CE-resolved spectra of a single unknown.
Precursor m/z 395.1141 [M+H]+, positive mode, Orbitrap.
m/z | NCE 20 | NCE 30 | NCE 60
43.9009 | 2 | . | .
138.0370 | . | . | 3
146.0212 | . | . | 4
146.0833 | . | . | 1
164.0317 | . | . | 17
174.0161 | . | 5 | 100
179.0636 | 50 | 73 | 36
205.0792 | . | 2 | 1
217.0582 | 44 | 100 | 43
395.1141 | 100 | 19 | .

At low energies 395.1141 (C18H18F3N4OS+) dominates the spectrum; 174.0161 (C7H3F3NO+) does so at high energies.
Fragments: 217.0582 C9H8F3N2O+; 179.0636 C9H11N2S+; 174.0161 C7H3F3NO+
Formula: C18H17F3N4OS
Smiles: c1nc(C(F)(F)F)ccc1C(=O)NCCn1nc(C)c(-c2ccsc2)c1C
